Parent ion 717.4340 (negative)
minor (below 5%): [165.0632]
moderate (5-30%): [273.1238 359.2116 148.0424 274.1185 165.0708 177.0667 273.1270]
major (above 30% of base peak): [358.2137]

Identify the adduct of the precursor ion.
[2M-H]-
Which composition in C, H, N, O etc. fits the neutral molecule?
C20H29N3O3
For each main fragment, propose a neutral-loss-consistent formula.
358.2137 C20H28N3O3-; 273.1238 C15H17N2O3-; 148.0424 C8H6NO2-
SMILES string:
C(=O)(CC1CCN(C(=O)CCc2ccc(=O)[nH]c2)CC1)NC1CCCC1
Name:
N-cyclopentyl-2-{1-[3-(6-oxo-1,6-dihydropyridin-3-yl)propanoyl]piperidin-4-yl}acetamide
MS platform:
Bruker timsTOF Pro 2
CE:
60 eV
CCS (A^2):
263.1
